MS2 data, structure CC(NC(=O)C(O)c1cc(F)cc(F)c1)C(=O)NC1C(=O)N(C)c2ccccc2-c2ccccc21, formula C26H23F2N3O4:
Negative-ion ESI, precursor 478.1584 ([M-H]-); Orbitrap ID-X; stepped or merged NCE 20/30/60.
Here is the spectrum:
    93.014 [8.4]
    98.024 [12.4]
    101.072 [33.4]
    113.020 [40.3]
    127.051 [89.6]
    137.021 [10.3]
    141.015 [6.5]
    143.031 [44.4]
    152.031 [6.1]
    186.037 [9.0]
    222.036 [19.3]
    237.103 [23.1]
    240.047 [48.8]
    251.118 [6.9]
    271.089 [46.1]
    277.097 [6.8]
    308.139 [6.9]
    334.118 [5.7]
    421.135 [6.1]
    478.156 [100.0]
